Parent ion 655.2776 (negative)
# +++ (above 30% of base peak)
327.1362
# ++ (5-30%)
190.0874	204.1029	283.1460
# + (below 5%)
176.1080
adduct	[2M-H]-
formula	C18H20N2O4
precursor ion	C36H39N4O8-
rdbe	10
smiles	CCCC(NC(=O)c1cccc(OCc2cccnc2)c1)C(=O)O
instrument	Bruker timsTOF Pro 2
collision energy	stepped 20/40/60 eV
ccs	252.6
